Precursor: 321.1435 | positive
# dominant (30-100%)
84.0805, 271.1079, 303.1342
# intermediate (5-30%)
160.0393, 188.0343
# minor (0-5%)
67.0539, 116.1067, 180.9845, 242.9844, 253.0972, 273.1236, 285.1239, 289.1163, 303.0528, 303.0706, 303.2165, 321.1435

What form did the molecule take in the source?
[M+H]+
Which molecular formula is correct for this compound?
C16H20N2O5
Annotated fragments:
303.1342 C16H19N2O4+; 271.1079 C15H15N2O3+; 188.0343 C10H6NO3+; 160.0393 C9H6NO2+; 84.0805 C5H10N+
Neutral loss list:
H2O (water) to 303.1342
Write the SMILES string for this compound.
c1cccc2c1C(=O)N(CC(=O)NCC(C)(O)CCOC)C2=O
MS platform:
Orbitrap ID-X
Which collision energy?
NCE 15
